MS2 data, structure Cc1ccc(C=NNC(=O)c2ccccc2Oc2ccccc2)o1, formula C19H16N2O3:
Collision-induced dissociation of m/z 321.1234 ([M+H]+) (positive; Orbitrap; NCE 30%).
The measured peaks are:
108.0443 (8)
194.0601 (3)
197.0597 (100)
221.0711 (3)
239.0817 (2)
303.1130 (7)
321.1234 (3)
